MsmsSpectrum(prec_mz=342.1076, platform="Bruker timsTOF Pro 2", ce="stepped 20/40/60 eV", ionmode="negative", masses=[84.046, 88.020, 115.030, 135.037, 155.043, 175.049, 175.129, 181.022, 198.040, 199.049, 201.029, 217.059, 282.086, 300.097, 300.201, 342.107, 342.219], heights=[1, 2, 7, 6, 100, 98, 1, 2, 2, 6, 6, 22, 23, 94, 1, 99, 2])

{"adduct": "[M-H]-", "neutral_mass": "343.1144", "candidate_formulas": "C15H16F3N3O3 (+1.5 ppm), C20H19ClFNO (+2.8 ppm), C16H23FNO2PS (-6.5 ppm); 71 CHNOPSFCl formulas within 10 ppm", "formula": "C15H16F3N3O3", "rdbe": "8", "smiles": "C(C(=O)Nc1cc(C(F)(F)F)ccc1NC(C)=O)N1CCCC1=O", "name": "N-[2-acetamido-5-(trifluoromethyl)phenyl]-2-(2-oxopyrrolidin-1-yl)acetamide"}
